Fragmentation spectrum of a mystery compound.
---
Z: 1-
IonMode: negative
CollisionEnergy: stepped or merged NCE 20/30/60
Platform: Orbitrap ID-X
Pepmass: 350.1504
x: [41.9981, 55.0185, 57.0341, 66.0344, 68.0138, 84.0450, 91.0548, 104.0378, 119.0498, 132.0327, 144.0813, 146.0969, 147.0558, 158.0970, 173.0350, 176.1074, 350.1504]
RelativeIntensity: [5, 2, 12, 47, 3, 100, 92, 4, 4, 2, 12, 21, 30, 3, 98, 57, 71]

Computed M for [M-H]-: 350.1504 + 1.0073 = 351.1577
Filtering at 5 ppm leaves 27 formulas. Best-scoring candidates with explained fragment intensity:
C10H19F2N9O3 -0.6 ppm, 80%
C15H22ClN7O +0.7 ppm, 80%
C14H22N7O2P +1.2 ppm, 100%
C20H21N3O3 -1.8 ppm, 100%
C13H18FN9O2 +2.6 ppm, 100%
Result: C20H21N3O3 (-1.8 ppm, RDBE 12). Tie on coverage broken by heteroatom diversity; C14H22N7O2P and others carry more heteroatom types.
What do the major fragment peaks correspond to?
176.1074 C11H14NO-, loss of C9H6N2O2
173.0350 C9H5N2O2-, loss of C11H15NO
91.0548 C7H7-, loss of C13H13N3O3
84.0450 C4H6NO-, loss of C16H14N2O2
66.0344 C4H4N-, loss of C16H16N2O3
Record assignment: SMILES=c1(C)nc2cc(NC(=O)N3CCOC(Cc4ccccc4)C3)ccc2o1; formula=C20H21N3O3
